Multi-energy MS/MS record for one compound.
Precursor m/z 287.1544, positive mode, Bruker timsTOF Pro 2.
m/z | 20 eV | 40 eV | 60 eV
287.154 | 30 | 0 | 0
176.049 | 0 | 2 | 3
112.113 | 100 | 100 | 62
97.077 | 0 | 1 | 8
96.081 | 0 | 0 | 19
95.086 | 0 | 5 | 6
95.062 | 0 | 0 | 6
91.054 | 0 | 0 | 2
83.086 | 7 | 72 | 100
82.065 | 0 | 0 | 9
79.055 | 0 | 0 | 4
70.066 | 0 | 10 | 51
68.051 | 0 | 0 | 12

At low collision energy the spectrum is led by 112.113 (C7H14N+); at high energy, 83.086 (C6H11+) takes over.
{"adduct": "[M+H]+", "fragments": "112.113 C7H14N+; 96.081 C6H10N+; 83.086 C6H11+; 70.066 C4H8N+; 68.051 C4H6N+", "formula": "C12H22N4O2S", "smiles": "CC1(C)CNCCC1NS(=O)(=O)c1c(C)cnn1C"}
